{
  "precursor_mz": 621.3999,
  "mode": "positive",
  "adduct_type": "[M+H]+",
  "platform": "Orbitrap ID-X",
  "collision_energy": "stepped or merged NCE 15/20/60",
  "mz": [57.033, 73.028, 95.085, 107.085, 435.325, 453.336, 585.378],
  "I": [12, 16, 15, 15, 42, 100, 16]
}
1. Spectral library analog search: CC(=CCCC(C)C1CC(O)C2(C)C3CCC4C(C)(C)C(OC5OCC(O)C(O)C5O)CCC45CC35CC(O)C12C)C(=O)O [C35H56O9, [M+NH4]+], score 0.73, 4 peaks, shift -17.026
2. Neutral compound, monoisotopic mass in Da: 620.3924
3. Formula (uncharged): C35H56O9
4. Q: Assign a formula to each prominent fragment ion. 585.378 C35H53O7+, 453.336 C30H45O3+, 435.325 C30H43O2+, 107.085 C8H11+, 95.085 C7H11+, 73.028 C3H5O2+, 57.033 C3H5O+
5. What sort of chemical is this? Lipids and lipid-like molecules > Steroids and steroid derivatives > Steroidal glycosides
6. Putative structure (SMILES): CC1CC2OC3(OC2C(C)(C)O)C1C1(C)CCC24CC25CCC(OC2OCC(O)C(O)C2O)C(C)(C)C5CCC4C1(C)C3O
7. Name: Cimigenol 3-O-beta-D-xylopyranoside
